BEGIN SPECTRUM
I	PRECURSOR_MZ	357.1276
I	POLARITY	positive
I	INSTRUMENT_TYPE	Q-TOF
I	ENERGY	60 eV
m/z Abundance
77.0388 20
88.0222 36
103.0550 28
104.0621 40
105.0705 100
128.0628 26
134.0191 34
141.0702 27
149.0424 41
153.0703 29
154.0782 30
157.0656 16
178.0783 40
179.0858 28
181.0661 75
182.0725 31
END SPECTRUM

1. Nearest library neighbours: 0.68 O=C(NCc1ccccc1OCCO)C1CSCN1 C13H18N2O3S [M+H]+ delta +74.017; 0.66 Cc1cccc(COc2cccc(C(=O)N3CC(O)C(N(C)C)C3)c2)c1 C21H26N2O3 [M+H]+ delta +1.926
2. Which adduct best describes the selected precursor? [M+H]+
3. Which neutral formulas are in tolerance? C10H20F4N2O7 (-1.0 ppm), C19H20N2O3S (+2.4 ppm), C14H26FO5PS (-5.4 ppm), C16H24N2O3S2 (-7.1 ppm), C19H17FN2O4 (+8.7 ppm); 100 CHNOPSFCl formulas within 10 ppm
4. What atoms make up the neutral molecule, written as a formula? C19H20N2O3S
5. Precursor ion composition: C19H21N2O3S+
6. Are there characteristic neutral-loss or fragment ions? 77.0388 = phenyl
7. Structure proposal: O=C(CN1CSCC1=O)NCc1cccc(COc2ccccc2)c1
